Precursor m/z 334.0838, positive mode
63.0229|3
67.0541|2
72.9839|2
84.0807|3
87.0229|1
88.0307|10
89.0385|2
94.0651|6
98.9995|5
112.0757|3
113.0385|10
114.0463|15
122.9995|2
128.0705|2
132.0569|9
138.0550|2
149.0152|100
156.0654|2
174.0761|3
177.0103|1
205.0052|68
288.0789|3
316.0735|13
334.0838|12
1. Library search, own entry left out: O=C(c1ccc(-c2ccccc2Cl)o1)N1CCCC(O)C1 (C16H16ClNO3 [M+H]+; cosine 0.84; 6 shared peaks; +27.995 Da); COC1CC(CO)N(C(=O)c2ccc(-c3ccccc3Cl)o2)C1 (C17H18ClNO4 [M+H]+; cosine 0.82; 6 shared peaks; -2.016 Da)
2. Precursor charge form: [M+H]+
3. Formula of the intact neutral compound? C17H16ClNO4
4. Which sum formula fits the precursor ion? C17H17ClNO4+
5. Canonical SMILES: O=C(O)C1CCCN(C(=O)c2ccc(-c3ccccc3Cl)o2)C1
6. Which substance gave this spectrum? 1-[5-(2-chlorophenyl)furan-2-carbonyl]piperidine-3-carboxylic acid
7. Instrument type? Orbitrap ID-X, MSn scans merged into one pseudo-MS2
8. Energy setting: stepped or merged NCE 20/30/40/60
